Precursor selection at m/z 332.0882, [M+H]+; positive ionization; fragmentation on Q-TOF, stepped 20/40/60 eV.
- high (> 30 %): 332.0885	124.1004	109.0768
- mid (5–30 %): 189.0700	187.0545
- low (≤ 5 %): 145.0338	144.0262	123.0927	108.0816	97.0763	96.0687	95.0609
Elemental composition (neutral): C13H15F2N3O3S
Deduced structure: CCn1nc(C)c(S(=O)(=O)Nc2cc(F)cc(F)c2O)c1C
So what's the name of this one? N-(3,5-difluoro-2-hydroxyphenyl)-1-ethyl-3,5-dimethyl-1H-pyrazole-4-sulfonamide
